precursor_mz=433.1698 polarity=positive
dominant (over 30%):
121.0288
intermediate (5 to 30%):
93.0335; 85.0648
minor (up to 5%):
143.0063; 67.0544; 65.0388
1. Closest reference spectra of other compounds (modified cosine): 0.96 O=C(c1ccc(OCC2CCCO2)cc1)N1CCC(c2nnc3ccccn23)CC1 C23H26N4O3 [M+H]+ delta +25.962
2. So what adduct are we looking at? [M+H]+
3. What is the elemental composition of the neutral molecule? C23H26ClFN2O3
4. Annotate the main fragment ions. 121.0288 C7H5O2+; 93.0335 C6H5O+; 85.0648 C5H9O+; 67.0544 C5H7+
5. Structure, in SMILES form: O=C(c1ccc(OCC2CCCO2)cc1)N1CCN(Cc2c(F)cccc2Cl)CC1
6. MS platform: Bruker timsTOF Pro 2
7. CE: 60 eV
8. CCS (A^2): 213.4
